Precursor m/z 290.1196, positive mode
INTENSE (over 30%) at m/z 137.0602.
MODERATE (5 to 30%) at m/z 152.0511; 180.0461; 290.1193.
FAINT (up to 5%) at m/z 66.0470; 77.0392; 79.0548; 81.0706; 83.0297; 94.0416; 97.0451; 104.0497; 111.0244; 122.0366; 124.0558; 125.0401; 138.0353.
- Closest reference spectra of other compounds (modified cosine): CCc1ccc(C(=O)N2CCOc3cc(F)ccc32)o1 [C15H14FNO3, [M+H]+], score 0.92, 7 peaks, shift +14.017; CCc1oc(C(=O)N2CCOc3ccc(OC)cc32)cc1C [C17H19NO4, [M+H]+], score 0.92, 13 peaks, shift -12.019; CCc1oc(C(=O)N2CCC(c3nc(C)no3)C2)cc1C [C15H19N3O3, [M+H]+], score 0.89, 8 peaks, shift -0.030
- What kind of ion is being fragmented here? [M+H]+
- Determine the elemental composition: C16H16FNO3
- Which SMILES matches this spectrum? CCc1cc(C)c(C(=O)N2CCOc3ccc(F)cc32)o1
- MS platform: Bruker timsTOF Pro 2
- Which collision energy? 20/40/60 eV combined
- CCS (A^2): 163.0
